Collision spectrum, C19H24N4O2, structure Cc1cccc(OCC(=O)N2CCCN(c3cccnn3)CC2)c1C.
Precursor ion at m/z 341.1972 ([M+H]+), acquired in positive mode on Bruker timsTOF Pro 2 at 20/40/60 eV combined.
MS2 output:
99.068 (44), 105.070 (130), 108.056 (87), 120.056 (78), 122.072 (153), 134.072 (177), 135.080 (171), 136.087 (164), 148.087 (73), 179.129 (73), 219.125 (61), 341.198 (999)
